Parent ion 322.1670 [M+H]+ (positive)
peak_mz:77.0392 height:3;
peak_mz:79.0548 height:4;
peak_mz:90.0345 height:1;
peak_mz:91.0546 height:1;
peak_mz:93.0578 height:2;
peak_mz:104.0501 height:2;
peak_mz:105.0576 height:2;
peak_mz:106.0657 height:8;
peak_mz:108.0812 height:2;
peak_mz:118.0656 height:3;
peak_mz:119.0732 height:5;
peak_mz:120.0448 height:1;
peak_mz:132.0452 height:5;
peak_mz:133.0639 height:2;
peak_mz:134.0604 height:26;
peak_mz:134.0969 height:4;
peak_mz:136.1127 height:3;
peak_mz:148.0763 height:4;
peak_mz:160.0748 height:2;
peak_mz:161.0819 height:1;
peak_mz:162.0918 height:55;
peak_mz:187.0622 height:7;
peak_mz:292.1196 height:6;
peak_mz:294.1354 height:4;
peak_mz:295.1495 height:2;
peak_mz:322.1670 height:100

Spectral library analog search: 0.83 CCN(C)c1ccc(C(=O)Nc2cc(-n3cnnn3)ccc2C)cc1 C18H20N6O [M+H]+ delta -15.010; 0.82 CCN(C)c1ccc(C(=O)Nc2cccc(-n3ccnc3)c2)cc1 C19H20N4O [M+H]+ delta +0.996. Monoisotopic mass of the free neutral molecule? 321.1590. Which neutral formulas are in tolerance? C18H19N5O (+2.4 ppm), C14H24FNO6 (+3.0 ppm), C12H21F2N5O3 (-4.7 ppm); 26 CHNOPSFCl formulas within 10 ppm. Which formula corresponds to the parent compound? C18H19N5O. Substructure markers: 77.0392 = phenyl. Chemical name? 4-[ethyl(methyl)amino]-N-[3-(4H-1,2,4-triazol-4-yl)phenyl]benzamide. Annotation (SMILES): CCN(C)c1ccc(C(=O)Nc2cccc(-n3cnnc3)c2)cc1. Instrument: Bruker timsTOF Pro 2. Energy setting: stepped 20/40/60 eV. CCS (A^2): 192.5.
